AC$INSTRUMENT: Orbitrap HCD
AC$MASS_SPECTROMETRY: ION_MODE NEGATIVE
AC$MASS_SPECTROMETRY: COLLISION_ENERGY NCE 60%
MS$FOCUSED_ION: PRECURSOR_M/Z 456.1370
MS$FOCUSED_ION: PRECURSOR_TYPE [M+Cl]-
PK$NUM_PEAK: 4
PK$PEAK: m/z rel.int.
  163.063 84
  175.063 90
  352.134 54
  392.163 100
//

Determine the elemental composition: C20H27N3O5S. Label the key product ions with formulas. 392.163 C19H26N3O4S-; 352.134 C16H22N3O4S-. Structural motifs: amide; lactam; sulfonamide; benzene ring; piperidine; pyrrolidine. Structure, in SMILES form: CCC1Oc2ccc(S(=O)(=O)N3CCC(C(=O)N4CCCC4)CC3)cc2NC1=O. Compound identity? 2-ETHYL-6-{[4-(PYRROLIDINE-1-CARBONYL)PIPERIDIN-1-YL]SULFONYL}-3,4-DIHYDRO-2H-1,4-BENZOXAZIN-3-ONE.
